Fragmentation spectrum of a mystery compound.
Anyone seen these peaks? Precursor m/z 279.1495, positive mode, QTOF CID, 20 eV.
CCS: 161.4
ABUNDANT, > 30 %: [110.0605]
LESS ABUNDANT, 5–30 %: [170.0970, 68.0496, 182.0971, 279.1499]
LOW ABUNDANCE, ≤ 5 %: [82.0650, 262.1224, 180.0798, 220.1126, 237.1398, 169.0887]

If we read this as [M+H]+, the neutral should be 279.1495 - 1.0073 = 278.1422 Da.
Mass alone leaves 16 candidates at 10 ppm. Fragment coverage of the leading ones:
C18H18N2O +1.1 ppm, 95%
C8H16F2N8O +2.6 ppm, 94%
C11H23N2O4P +9.6 ppm, 93%
Rather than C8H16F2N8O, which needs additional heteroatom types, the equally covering C18H18N2O is selected (+1.1 ppm, RDBE 11).
Main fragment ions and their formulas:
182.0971 C13H12N+, loss of C5H7NO
170.0970 C12H12N+, loss of C6H7NO
110.0605 C6H8NO+, loss of C12H11N
68.0496 C4H6N+, loss of C14H13NO
Bond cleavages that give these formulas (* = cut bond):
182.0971 *CNc1ccccc1-c1ccccc1
170.0970 *Nc1ccccc1-c1ccccc1
110.0605 *Cc1c(C)noc1C
Final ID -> c1(CNc2ccccc2-c2ccccc2)c(C)noc1C | C18H18N2O
